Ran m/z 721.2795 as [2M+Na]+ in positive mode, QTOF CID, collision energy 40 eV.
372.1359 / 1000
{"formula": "C17H23N3O3S", "precursor_ion": "C34H46N6NaO6S2+", "rdbe": "8"}
